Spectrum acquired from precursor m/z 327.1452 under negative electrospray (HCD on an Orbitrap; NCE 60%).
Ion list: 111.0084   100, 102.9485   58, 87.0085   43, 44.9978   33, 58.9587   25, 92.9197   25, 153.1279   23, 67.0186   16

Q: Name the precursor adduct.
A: [M-H]-
Q: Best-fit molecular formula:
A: C16H24O7
Q: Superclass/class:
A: Prenol lipids / Monoterpenoids
Q: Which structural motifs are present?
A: carboxylic acid; ester; alcohol
Q: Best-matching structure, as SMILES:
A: CC1(C)C2CCC1(C)C(OC(=O)CC(O)(CC(=O)O)C(=O)O)C2
